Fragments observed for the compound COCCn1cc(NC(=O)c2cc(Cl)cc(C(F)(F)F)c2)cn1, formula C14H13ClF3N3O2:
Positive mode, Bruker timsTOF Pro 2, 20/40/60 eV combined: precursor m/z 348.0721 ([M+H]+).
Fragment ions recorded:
    178.988(0.36) [C7H3ClF3+]
    206.983(0.52) [C8H3ClF3O+]
    290.031(0.04) [C11H8ClF3N3O+]
    316.046(0.12) [C13H10ClF3N3O+]
    348.073(1.00) [C14H14ClF3N3O2+]
CCS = 184.0
